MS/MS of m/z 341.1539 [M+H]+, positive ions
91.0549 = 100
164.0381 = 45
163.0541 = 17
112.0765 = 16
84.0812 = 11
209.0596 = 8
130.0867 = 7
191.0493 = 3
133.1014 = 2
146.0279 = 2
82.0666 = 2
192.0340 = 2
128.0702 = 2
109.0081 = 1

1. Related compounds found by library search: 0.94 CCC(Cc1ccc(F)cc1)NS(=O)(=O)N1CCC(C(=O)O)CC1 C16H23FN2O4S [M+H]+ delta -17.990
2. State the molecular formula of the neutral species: C16H24N2O4S
3. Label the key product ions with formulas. 164.0381 C5H10NO3S+; 112.0765 C6H10NO+; 91.0549 C7H7+
4. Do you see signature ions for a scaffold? 91.0549 = benzyl/tropylium; 84.0812 = tetrahydropyridinium (piperidine type)
5. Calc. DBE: 6
6. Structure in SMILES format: CCCC(NS(=O)(=O)N1CCC(C(=O)O)CC1)c1ccccc1
7. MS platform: Bruker timsTOF Pro 2
8. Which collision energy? 40 eV
9. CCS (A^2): 174.2
